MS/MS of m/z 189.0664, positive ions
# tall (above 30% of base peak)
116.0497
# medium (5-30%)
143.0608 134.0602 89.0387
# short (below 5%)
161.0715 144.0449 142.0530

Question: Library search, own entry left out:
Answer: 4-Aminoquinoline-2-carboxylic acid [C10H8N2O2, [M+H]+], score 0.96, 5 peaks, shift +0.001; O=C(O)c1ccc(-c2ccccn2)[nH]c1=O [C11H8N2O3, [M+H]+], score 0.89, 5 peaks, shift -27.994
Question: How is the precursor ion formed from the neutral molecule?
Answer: [M+H]+
Question: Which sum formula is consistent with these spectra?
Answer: C10H8N2O2
Question: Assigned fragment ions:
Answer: 161.0715 C9H9N2O+, 143.0608 C9H7N2+
Question: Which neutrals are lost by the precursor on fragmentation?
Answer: CO (carbon monoxide) to 161.0715; CH2O2 (formic acid (or H2O + CO)) to 143.0608
Question: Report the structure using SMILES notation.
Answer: Nc1c(C(=O)O)ncc2ccccc12
Question: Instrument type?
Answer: Orbitrap ID-X
Question: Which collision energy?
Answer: NCE 60
